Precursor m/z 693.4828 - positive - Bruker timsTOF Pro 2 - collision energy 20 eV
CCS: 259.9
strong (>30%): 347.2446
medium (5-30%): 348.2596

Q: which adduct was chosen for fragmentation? [2M+H]+. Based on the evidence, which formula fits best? C19H30N4O2. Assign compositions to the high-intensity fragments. 347.2446 C19H31N4O2+.
